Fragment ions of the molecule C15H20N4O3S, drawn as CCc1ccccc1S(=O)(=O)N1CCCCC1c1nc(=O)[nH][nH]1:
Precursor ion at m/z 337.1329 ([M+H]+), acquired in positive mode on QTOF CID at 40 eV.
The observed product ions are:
peak_mz	relative abundance	ion
77.039	5	C6H5+
79.055	8	C6H7+
103.055	9	C8H7+
105.070	100	C8H9+
152.082	7	C7H10N3O+
169.032	13	C8H9O2S+
252.106	30	C13H18NO2S+
